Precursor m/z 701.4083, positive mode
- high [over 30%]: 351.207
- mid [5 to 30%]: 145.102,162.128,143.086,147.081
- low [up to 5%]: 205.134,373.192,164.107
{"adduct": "[2M+H]+", "formula": "C22H26N2O2", "groups": "urea, benzene ring", "smiles": "C(c1cccc(C)c1)C1CN(C(=O)NC(C)C2COc3ccccc32)C1", "instrument": "Bruker timsTOF Pro 2", "collision_energy": "40 eV", "ccs": "269.2"}
